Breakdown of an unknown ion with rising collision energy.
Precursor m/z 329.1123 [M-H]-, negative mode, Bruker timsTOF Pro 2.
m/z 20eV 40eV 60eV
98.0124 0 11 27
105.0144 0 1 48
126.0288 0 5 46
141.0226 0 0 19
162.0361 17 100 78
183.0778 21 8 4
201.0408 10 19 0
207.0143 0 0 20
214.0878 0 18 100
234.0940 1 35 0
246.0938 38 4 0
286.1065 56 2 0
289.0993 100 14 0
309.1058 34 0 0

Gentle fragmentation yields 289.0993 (C15H14FN2O3-) as the main ion, while stronger fragmentation makes 214.0878 (C13H12NO2-) the main ion.
Question: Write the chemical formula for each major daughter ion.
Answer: 309.1058 C15H15F2N2O3-; 289.0993 C15H14FN2O3-; 286.1065 C14H15F3NO2-; 246.0938 C14H13FNO2-; 234.0940 C13H13FNO2-; 214.0878 C13H12NO2-; 201.0408 C9H6F3NO-; 183.0778 C8H11N2O3-
Question: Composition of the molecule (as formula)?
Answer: C15H17F3N2O3
Question: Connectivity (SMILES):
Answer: NC(=O)CN(C(=O)c1ccc(F)c(C(F)F)c1)C1CCOCC1
